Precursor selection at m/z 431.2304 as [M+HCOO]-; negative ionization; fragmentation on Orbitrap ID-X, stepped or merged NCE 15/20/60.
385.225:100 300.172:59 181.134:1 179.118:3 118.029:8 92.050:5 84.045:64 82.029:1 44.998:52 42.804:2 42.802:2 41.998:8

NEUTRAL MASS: 386.2318
CANDIDATE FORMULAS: C20H38Cl2F2 (+0.9 ppm), C21H30N4O3 (+1.1 ppm), C19H32F2N4S (+1.6 ppm), C18H34ClF3N2O (+2.6 ppm), C17H34F3N2O2P (+3.1 ppm); 25 CHNOPSFCl formulas within 5 ppm
FORMULA: C21H30N4O3
PRECURSOR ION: C22H31N4O5-
FRAGMENTS: 385.225 C21H29N4O3-, 300.172 C17H22N3O2-, 118.029 C7H4NO-, 84.045 C4H6NO-, 41.998 CNO-
DIAGNOSTIC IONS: 41.998 = cyanate
SMILES: CN(CC1CCN(C(=O)Nc2ccccc2)CC1)C(=O)CCN1CCCC1=O
